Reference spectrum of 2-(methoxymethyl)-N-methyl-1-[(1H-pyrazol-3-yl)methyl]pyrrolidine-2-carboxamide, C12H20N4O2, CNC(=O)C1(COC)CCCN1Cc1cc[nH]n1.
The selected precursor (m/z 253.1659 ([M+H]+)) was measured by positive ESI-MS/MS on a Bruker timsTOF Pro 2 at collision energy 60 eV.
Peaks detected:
         m/z    abundance
-------------------------
     81.0448          100
     98.0601           63
     82.0652           18
    114.0916           11
     70.0655            9
     80.0493            6
    113.0837            3
    110.0604            3
CCS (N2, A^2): 154.7
